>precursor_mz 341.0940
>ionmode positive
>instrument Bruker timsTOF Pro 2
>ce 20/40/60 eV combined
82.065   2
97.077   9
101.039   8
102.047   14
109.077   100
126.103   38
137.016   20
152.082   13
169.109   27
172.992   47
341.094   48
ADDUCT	[M+H]+
FORMULA	C15H18Cl2N4O
GROUPS	urea, benzene ring, pyrazole, aryl chloride
SMILES	CC(NC(=O)NCCc1ccnn1C)c1ccc(Cl)c(Cl)c1
NAME	1-[1-(3,4-dichlorophenyl)ethyl]-3-[2-(1-methyl-1H-pyrazol-5-yl)ethyl]urea
